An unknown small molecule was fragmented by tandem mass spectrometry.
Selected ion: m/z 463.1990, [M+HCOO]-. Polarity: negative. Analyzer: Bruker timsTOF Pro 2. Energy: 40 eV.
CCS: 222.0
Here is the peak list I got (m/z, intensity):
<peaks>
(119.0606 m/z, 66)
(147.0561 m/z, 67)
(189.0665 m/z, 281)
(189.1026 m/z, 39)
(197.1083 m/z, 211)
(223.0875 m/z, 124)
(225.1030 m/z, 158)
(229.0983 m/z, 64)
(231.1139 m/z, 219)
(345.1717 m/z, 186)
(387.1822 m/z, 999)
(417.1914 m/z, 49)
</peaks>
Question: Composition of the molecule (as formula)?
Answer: C24H26N4O3
Question: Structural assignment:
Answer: CC(=O)Nc1cccc(CNC(=O)C2CCOC2c2ccnn2Cc2ccccc2)c1
